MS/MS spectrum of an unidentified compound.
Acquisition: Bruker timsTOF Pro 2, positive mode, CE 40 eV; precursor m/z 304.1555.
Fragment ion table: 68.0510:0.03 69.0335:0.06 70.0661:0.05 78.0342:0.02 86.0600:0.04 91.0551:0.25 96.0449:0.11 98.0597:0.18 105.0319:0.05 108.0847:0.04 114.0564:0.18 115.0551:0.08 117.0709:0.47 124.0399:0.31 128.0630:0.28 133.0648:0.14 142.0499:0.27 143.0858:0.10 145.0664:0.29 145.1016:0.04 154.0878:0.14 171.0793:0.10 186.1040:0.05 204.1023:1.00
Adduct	[M+H]+
Neutral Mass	303.1471
Precursor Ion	C17H22NO4+
Fragments	204.1023 C12H14NO2+; 145.0664 C10H9O+; 128.0630 C10H8+; 124.0399 C6H6NO2+; 117.0709 C9H9+
Diagnostic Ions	91.0551 = benzyl/tropylium
Formula	C17H21NO4
Rdbe	8
Groups	carboxylic acid; amide; benzene ring; pyrrolidine
Smiles	O=C(O)C1CCN(C(=O)C2CCCOC2c2ccccc2)C1
Name	1-(2-phenyloxane-3-carbonyl)pyrrolidine-3-carboxylic acid
